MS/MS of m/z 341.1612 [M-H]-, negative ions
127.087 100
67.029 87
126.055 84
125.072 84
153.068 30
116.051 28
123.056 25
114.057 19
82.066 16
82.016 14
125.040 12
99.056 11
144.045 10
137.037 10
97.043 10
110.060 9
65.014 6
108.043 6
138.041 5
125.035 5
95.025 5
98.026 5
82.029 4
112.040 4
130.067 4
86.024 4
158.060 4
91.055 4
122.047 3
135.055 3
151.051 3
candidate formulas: C18H22N4O3 (-2.1 ppm), C12H27ClN4O5 (+4.3 ppm), C9H18F4N10 (+9.6 ppm); 49 CHNOPSFCl formulas within 10 ppm
formula: C18H22N4O3
fragments: 153.068 C7H9N2O2-, 127.087 C6H11N2O-, 126.055 C6H8NO2-, 125.072 C6H9N2O-, 67.029 C3H3N2-
name: (2R)-1-{[({2-[(1H-pyrazol-1-yl)methyl]phenyl}methyl)carbamoyl]methyl}pyrrolidine-2-carboxylic acid
smiles: O=C(CN1CCCC1C(=O)O)NCc1ccccc1Cn1cccn1
instrument: Bruker timsTOF Pro 2
collision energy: 60 eV
ccs: 191.2
